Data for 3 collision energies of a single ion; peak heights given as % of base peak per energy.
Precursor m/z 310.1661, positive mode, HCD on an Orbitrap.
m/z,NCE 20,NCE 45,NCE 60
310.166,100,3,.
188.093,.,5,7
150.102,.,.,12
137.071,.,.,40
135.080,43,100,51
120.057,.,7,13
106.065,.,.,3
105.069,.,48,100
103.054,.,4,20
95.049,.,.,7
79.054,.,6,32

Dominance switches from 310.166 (C17H20N5O+) to 105.069 (C8H9+) across the collision energy range.
ADDUCT	[M+H]+
FRAGMENTS	135.080 C9H11O+, 105.069 C8H9+, 103.054 C8H7+, 79.054 C6H7+
FORMULA	C17H19N5O
SMILES	c1c(C)cnn1-c1cc(NCCc2ccccc2OC)ncn1
NAME	N-[2-(2-methoxyphenyl)ethyl]-6-(4-methyl-1H-pyrazol-1-yl)pyrimidin-4-amine
